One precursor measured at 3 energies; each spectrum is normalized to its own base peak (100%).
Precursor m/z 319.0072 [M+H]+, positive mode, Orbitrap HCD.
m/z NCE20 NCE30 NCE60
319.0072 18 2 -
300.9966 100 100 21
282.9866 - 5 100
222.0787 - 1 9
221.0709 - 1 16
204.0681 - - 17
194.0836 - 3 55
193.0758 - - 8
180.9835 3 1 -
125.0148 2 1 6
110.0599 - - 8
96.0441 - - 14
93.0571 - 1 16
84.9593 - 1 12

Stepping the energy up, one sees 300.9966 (C14H10BrN2O+) lose its lead to 282.9866 (C14H8BrN2+).
1. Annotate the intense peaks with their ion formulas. 300.9966 C14H10BrN2O+, 282.9866 C14H8BrN2+, 221.0709 C14H9N2O+, 204.0681 C14H8N2+, 194.0836 C13H10N2+, 93.0571 C6H7N+
2. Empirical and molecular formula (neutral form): C14H11BrN2O2
3. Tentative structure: O=C1Nc2ccc(Br)cc2C1(O)Cc1ccccn1
